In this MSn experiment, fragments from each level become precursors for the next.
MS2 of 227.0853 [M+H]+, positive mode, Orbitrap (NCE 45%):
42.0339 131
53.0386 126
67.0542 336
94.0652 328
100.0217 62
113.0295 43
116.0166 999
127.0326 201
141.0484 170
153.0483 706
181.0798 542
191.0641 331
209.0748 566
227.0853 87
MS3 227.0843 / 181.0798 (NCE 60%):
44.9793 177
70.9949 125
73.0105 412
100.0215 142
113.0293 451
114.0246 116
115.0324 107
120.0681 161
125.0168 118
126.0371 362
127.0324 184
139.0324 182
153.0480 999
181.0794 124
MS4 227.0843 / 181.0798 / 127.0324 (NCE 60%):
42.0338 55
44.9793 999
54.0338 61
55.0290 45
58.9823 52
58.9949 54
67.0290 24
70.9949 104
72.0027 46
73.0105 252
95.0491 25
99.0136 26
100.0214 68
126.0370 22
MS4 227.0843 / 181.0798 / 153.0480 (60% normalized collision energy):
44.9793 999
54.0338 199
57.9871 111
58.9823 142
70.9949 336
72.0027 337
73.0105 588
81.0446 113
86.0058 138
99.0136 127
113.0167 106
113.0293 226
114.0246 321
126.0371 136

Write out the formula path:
C10H15N2O2S+, minus CH2O2 gives C9H13N2S+, minus C4H6 gives C5H7N2S+
C10H15N2O2S+, minus CH2O2 gives C9H13N2S+, minus C2H4 gives C7H9N2S+
Best-fit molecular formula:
C10H14N2O2S
Propose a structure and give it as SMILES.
C1CC(C(=O)O)CN(c2nc(C)cs2)C1
